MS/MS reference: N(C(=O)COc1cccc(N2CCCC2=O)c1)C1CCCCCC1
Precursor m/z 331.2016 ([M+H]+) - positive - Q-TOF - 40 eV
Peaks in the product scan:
> 30 %: m/z 178.087 [C10H12NO2+]
5–30 %: m/z 69.034 [C4H5O+] / 122.061 [C7H8NO+] / 162.092 [C10H12NO+] / 190.087 [C11H12NO2+] / 200.071 [C12H10NO2+] / 218.082 [C12H12NO3+] / 235.110 [C12H15N2O3+]
≤ 5 %: m/z 105.034 [C7H5O+]
